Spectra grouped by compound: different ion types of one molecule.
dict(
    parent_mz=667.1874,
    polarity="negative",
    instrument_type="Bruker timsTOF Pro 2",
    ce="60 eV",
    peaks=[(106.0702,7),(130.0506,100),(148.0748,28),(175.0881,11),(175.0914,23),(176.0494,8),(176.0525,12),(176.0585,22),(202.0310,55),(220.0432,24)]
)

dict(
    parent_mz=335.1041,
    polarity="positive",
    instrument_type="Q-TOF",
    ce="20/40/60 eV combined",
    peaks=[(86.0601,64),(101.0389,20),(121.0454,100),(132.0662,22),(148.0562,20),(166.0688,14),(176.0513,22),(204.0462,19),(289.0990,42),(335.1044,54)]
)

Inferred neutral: 334.0973 from 667.1874 as [2M-H]-, 334.0968 from 335.1041 as [M+H]+
Neutral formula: C16H15FN2O5
Determine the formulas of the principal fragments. from the [M+H]+ precursor, 289.0990 C15H14FN2O3+, 176.0513 C10H7FNO+, 148.0562 C9H7FN+, 132.0662 C5H10NO3+, 86.0601 C4H8NO+
Give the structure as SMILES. O=C(O)C1COCCN1C(=O)Cc1coc(-c2ccc(F)cc2)n1
